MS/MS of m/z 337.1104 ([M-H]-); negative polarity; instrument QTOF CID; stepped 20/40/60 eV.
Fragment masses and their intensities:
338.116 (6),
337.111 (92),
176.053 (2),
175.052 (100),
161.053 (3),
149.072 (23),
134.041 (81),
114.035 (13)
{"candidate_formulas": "C18H15FN4O2 (-0.7 ppm), C15H19ClF4N2 (+1.1 ppm), C12H20ClF5N2O (-2.2 ppm); 71 CHNOPSFCl formulas within 10 ppm", "formula": "C18H15FN4O2", "groups": "amide, benzene ring, pyrazole, aryl fluoride", "smiles": "Cc1ccc(C(N)=O)cc1NC(=O)c1cc(F)ccc1-n1cccn1"}
